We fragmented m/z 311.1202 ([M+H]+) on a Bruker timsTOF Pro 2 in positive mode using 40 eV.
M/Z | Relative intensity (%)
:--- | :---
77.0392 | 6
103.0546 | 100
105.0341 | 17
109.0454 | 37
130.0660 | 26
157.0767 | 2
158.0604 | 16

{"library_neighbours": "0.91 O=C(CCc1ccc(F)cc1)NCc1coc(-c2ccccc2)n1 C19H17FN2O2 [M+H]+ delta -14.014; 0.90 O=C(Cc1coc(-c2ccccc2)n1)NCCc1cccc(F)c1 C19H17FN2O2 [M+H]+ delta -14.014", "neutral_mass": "310.1118", "formula": "C18H15FN2O2", "smiles": "O=C(Cc1ccccc1F)NCc1coc(-c2ccccc2)n1"}
